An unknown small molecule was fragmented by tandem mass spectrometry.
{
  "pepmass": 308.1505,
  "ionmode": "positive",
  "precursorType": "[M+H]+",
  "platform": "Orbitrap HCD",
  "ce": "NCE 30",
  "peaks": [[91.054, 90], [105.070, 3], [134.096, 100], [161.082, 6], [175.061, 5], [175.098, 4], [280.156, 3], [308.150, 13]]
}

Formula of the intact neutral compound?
C17H17N5O
SMILES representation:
O=C1CN(c2nccn3nccc23)CCN1Cc1ccccc1
